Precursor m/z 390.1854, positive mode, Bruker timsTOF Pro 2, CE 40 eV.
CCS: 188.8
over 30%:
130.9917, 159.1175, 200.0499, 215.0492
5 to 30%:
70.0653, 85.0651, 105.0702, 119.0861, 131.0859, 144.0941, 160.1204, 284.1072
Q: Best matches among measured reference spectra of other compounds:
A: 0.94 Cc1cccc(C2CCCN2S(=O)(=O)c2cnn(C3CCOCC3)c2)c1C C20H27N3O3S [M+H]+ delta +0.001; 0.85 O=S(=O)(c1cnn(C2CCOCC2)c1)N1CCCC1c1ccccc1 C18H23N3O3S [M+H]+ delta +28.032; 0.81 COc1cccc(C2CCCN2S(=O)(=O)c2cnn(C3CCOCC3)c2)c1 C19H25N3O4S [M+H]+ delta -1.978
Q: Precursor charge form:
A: [M+H]+
Q: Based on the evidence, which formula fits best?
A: C20H27N3O3S
Q: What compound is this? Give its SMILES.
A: Cc1ccc(C)c(C2CCCN2S(=O)(=O)c2cnn(C3CCOCC3)c2)c1
Q: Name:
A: 4-{[2-(2,5-dimethylphenyl)pyrrolidin-1-yl]sulfonyl}-1-(oxan-4-yl)-1H-pyrazole
